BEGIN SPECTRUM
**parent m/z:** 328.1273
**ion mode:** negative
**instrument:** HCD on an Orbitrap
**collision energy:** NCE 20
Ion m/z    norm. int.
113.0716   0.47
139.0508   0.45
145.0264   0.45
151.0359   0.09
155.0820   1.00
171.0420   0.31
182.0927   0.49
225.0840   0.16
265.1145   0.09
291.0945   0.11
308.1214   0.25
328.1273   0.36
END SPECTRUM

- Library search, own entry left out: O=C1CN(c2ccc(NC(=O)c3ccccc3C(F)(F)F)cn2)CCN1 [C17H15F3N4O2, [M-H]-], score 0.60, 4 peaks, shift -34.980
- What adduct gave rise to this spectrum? [M-H]-
- Formulas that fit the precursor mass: C20H21ClFN (-0.2 ppm), C14H29Cl2NOS (-0.3 ppm), C10H19ClF3N7 (+1.0 ppm), C15H18F3N3O2 (-1.6 ppm), C18H17F2N3O (+1.8 ppm); 24 CHNOPSFCl formulas within 5 ppm
- Which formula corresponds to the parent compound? C15H18F3N3O2
- double_bond_equivalents: 7
- Identify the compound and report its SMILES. NC(CC(=O)NCC(=O)NC1CC1)Cc1cc(F)c(F)cc1F
